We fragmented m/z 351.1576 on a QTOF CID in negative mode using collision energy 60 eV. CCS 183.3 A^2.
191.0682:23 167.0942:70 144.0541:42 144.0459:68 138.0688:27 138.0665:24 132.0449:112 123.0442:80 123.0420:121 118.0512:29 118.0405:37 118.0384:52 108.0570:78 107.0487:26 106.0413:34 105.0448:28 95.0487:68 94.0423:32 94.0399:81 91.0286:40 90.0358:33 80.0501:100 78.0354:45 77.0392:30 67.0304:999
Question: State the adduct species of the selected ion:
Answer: [M+CH3COO]-
Question: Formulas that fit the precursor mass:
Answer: C16H16N6 (+0.4 ppm), C15H20F4O (-4.4 ppm), C15H20N2O4 (+4.9 ppm), C10H18F2N6O2 (-7.5 ppm), C10H21ClN6O2 (+7.9 ppm); 24 CHNOPSFCl formulas within 10 ppm
Question: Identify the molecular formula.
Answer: C15H20N2O4
Question: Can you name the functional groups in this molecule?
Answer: urea; benzene ring; morpholine
Question: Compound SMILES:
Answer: O1CCN(C(=O)NC(C)c2ccc3c(c2)OCCO3)CC1
